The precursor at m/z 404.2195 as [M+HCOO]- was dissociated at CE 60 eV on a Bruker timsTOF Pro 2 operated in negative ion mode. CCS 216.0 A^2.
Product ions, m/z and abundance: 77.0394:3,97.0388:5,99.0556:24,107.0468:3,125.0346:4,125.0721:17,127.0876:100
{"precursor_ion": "C21H30N3O5-", "formula": "C20H29N3O3", "smiles": "CNC(=O)C1CCCN1C(=O)NC1CC(OCc2ccccc2)C1(C)C", "name": "N1-[3-(benzyloxy)-2,2-dimethylcyclobutyl]-N2-methylpyrrolidine-1,2-dicarboxamide"}
